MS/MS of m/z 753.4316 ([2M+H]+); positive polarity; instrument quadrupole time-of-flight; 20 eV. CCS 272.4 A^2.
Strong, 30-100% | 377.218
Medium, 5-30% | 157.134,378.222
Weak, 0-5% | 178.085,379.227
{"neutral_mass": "376.2111", "formula": "C19H28N4O4", "rdbe": "8", "groups": "amide, urea, benzene ring", "smiles": "CNC(=O)COc1ccc(CNC(=O)NCC(=O)NC2CCCCC2)cc1", "name": "2-{4-[({[(cyclohexylcarbamoyl)methyl]carbamoyl}amino)methyl]phenoxy}-N-methylacetamide"}
